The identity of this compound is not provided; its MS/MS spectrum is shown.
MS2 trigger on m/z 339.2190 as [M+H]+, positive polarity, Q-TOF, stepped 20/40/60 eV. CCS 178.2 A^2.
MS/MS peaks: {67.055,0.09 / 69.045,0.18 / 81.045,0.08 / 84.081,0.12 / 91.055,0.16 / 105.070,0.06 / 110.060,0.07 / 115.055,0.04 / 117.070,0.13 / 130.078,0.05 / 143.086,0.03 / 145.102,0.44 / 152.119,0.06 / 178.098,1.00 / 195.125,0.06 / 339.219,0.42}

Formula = C20H26N4O
Name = N-[(1-benzylcyclopropyl)methyl]-4-(1H-pyrazol-1-yl)piperidine-1-carboxamide
Smiles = O=C(NCC1(Cc2ccccc2)CC1)N1CCC(n2cccn2)CC1
